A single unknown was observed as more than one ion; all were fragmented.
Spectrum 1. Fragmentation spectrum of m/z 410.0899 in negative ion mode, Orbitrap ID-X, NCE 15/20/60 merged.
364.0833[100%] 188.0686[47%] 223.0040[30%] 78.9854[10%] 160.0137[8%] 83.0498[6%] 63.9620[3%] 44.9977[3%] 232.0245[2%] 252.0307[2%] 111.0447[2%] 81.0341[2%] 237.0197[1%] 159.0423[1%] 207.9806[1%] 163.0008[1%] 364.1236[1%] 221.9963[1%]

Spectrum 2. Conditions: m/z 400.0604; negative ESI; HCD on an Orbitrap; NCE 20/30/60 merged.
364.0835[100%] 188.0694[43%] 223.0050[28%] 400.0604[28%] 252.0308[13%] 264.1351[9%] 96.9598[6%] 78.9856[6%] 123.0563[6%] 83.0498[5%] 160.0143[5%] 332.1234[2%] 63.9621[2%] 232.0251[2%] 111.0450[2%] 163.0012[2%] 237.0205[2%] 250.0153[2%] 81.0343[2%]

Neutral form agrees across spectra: 365.0917 from 410.0899 as [M+HCOO]-, 365.0910 from 400.0604 as [M+Cl]-.
Question: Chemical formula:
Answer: C15H18F3NO4S
Question: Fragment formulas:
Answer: from the [M+Cl]- precursor, 364.0835 C15H17F3NO4S-; 252.0308 C9H9F3NO2S-; 223.0050 C8H6F3O2S-; 188.0694 C9H9F3N-; 96.9598 HO4S-
Question: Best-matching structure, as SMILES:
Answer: CS(=O)(=O)c1cc(CNC(=O)C2(O)CCCC2)cc(C(F)(F)F)c1
